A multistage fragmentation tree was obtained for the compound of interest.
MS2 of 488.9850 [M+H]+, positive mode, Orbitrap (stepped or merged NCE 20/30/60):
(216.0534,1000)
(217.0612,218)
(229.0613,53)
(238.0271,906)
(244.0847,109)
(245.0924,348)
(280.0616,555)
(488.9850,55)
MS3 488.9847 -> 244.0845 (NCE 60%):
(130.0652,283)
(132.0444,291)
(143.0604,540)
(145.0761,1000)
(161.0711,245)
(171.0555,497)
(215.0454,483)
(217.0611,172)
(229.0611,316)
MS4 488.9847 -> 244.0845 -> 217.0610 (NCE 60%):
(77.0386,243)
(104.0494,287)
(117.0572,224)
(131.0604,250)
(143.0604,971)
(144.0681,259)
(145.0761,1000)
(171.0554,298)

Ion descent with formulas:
C19H16Cl3N2O5S+ -(C6H4Cl3O2S)-> C13H12N2O3+ -(C2H3)-> C11H9N2O3+
1. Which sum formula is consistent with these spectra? C19H15Cl3N2O5S
2. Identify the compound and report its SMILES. O=C(O)c1cc2c(Cl)c(N3CCN(S(=O)(=O)c4c(Cl)cccc4Cl)CC3)ccc2o1
3. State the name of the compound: Vonafexor
